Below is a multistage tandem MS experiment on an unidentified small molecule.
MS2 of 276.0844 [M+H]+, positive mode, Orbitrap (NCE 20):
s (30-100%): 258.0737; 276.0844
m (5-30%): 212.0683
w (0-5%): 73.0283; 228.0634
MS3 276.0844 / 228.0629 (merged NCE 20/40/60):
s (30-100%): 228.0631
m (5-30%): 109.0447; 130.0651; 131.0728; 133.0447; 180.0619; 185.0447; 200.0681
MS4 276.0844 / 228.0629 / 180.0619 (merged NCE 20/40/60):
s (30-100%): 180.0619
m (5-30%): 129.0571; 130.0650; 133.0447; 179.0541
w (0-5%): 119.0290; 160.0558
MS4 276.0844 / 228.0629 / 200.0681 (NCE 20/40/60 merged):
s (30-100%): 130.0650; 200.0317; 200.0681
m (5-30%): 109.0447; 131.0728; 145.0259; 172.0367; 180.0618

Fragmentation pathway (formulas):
C12H13F3NO3+, minus CH4O2 gives C11H9F3NO+, minus CHFO gives C10H8F2N+
C12H13F3NO3+, minus CH4O2 gives C11H9F3NO+, minus CO gives C10H9F3N+
{"formula": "C12H12F3NO3", "smiles": "O=C(O)c1cc(C(F)(F)F)ccc1N1CCOCC1"}
